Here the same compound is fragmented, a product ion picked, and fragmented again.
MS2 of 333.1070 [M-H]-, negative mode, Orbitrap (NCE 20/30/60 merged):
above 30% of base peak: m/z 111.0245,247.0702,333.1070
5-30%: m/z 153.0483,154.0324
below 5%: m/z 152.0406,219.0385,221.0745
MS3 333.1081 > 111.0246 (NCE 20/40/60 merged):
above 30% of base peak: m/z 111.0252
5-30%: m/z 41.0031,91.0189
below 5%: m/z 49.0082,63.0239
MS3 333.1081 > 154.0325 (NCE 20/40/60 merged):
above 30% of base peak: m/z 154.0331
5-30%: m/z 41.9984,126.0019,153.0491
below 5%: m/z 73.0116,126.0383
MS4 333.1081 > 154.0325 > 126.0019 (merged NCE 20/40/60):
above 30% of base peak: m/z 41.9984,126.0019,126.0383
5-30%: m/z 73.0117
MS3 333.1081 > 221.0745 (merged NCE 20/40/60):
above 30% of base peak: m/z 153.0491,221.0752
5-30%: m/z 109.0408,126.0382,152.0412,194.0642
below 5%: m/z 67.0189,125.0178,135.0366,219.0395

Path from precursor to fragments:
C17H18FN2O2S- -(C11H14N2OS)-> C6H4FO-
C17H18FN2O2S- -(C6H5FO)-> C11H13N2OS-
Question: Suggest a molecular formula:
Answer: C17H19FN2O2S
Question: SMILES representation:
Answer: CCC(Oc1ccc(F)cc1)C(=O)Nc1nc2c(s1)CCCC2
Question: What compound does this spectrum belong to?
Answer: 2-(4-fluorophenoxy)-N-(4,5,6,7-tetrahydro-1,3-benzothiazol-2-yl)butanamide
